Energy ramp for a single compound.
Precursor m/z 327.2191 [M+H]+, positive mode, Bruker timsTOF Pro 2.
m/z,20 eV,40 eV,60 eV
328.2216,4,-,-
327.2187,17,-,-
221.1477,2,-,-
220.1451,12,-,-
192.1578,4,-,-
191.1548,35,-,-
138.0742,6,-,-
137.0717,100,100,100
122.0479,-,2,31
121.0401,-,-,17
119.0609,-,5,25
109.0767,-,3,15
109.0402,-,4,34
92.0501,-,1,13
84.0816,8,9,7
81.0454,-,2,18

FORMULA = C19H26N4O
SMILES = Cc1cccc(NC2CCN(C(=O)c3cn[nH]c3C(C)C)CC2)c1
NAME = N-(3-methylphenyl)-1-[5-(propan-2-yl)-1H-pyrazole-4-carbonyl]piperidin-4-amine
